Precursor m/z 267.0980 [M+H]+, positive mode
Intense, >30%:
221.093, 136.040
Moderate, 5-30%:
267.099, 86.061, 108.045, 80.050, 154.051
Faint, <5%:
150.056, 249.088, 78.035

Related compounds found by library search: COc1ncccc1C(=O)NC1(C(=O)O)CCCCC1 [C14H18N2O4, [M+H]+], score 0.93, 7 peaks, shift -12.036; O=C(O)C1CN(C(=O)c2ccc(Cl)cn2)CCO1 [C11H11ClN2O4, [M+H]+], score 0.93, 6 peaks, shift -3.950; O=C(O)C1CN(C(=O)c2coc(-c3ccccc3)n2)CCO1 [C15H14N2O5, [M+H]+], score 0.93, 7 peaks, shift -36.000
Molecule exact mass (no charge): 266.0903
Candidate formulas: C12H14N2O5 (+1.7 ppm), C10H19FN2OS2 (-5.9 ppm), C10H11FN6O2 (-7.6 ppm), C11H17F2O3P (+9.0 ppm); 24 CHNOPSFCl formulas within 10 ppm
So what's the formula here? C12H14N2O5
Which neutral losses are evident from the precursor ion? CH2O2 (formic acid (or H2O + CO)) to 221.093
Write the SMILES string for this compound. OC(=O)C1COCCN1C(=O)c1coc(C2CC2)n1
Compound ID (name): 4-(2-cyclopropyl-1,3-oxazole-4-carbonyl)morpholine-3-carboxylic acid
MS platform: Bruker timsTOF Pro 2
Energy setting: 20/40/60 eV combined
Collision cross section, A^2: 158.0
